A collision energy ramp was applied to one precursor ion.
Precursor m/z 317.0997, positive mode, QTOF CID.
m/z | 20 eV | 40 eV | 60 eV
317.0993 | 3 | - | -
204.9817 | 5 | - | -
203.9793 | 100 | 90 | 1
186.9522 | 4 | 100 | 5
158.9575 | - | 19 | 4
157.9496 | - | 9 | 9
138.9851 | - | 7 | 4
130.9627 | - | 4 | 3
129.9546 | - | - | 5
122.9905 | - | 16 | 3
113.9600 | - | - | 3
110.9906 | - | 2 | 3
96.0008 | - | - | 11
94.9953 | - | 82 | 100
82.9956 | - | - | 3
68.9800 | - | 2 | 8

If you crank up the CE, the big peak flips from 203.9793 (C6H6NO3S2+) to 94.9953 (C5H3S+).
Adduct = [M+H]+
Formula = C13H20N2O3S2
Smiles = Cc1sc(C(=O)N(CC(C)C)C2CC2)cc1S(N)(=O)=O
